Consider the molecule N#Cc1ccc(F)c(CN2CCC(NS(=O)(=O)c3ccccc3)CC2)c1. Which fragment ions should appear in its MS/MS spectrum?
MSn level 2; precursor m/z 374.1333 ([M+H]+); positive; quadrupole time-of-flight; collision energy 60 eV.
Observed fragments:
Medium, 5 to 30%	107.0295 [C7H4F+]
Tall, over 30%	134.0406 [C8H5FN+]
